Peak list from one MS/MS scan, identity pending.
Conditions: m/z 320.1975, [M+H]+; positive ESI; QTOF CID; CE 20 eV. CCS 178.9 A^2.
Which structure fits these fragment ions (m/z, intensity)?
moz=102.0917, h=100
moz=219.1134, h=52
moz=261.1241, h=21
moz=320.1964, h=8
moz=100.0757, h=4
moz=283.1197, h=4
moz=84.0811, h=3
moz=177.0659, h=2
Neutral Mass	319.1896
Precursor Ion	C17H26N3O3+
Fragments	261.1241 C14H17N2O3+; 219.1134 C12H15N2O2+; 102.0917 C5H12NO+
Diagnostic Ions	100.0757 = methylene-morpholinium
Formula	C17H25N3O3
Rdbe	7
Groups	amide, urea, benzene ring, morpholine
Smiles	CC(C)NC(=O)c1cccc(CNC(=O)N2CCOC(C)C2)c1
